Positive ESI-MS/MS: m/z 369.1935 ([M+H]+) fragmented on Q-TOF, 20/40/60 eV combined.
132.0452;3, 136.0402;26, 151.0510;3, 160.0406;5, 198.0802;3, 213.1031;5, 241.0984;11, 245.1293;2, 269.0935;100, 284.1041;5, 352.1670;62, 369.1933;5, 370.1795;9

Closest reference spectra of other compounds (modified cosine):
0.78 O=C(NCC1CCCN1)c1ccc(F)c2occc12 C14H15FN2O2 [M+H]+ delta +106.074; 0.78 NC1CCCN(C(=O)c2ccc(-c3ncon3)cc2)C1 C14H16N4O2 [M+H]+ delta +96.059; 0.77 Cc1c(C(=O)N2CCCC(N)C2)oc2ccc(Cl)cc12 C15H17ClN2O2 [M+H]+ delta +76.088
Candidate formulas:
C15H27F3N4OS (+1.2 ppm), C20H24N4O3 (+3.8 ppm), C16H28F3N2O2P (+5.9 ppm); 57 CHNOPSFCl formulas within 10 ppm
Top-ranked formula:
C20H24N4O3
Elemental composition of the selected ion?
C20H25N4O3+
Exercise: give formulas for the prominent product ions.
352.1670 C20H22N3O3+; 284.1041 C15H14N3O3+; 269.0935 C15H13N2O3+; 241.0984 C14H13N2O2+; 213.1031 C13H13N2O+; 160.0406 C9H6NO2+; 151.0510 C7H7N2O2+; 136.0402 C7H6NO2+
Compound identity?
1-methyl-N2-[4-methyl-3-(piperidine-1-carbonyl)phenyl]-1H-pyrrole-2,4-dicarboxamide
Inferred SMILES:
Cc1ccc(NC(=O)c2cc(C(N)=O)cn2C)cc1C(=O)N1CCCCC1
